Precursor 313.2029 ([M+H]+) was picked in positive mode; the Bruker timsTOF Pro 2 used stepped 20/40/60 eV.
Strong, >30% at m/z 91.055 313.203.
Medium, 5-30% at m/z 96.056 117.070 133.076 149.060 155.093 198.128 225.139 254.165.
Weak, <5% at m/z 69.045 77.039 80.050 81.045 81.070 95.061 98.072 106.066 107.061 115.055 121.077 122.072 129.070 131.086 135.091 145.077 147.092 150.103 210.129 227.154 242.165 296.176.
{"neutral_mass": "312.1950", "precursor_ion": "C18H25N4O+", "fragments": "254.165 C16H20N3+; 225.139 C15H17N2+; 155.093 C6H11N4O+; 96.056 C4H6N3+; 91.055 C7H7+", "diagnostic_ions": "91.055 = benzyl/tropylium", "formula": "C18H24N4O", "rdbe": "9", "groups": "amide, aniline nitrogen, benzene ring, pyrazole", "smiles": "CNC(=O)Cn1cc(NC2CCC(Cc3ccccc3)C2)cn1"}
